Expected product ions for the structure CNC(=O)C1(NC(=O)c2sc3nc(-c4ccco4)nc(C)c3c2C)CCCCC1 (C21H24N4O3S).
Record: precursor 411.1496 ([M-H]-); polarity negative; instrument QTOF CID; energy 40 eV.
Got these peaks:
181.098/29 C9H13N2O2-;
186.025/2;
199.034/2 C11H7N2S-;
200.041/3;
201.049/11 C11H9N2S-;
227.028/3 C12H7N2OS-;
229.044/100 C12H9N2OS-
